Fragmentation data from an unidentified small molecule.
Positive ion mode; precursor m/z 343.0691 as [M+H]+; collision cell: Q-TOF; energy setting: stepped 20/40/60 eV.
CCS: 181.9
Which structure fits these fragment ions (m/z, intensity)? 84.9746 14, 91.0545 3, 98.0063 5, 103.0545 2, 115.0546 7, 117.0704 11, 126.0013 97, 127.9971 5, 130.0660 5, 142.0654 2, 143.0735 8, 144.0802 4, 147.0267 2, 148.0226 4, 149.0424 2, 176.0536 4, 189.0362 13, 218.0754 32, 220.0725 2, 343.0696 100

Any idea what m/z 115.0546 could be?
C9H7+
Q: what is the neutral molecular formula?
C16H14N4OS2
Ring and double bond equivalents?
12
Which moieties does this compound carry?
amide, benzene ring
Proposed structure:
c1(NC(=O)c2csnc2C)nnc(C2(c3ccccc3)CC2)s1
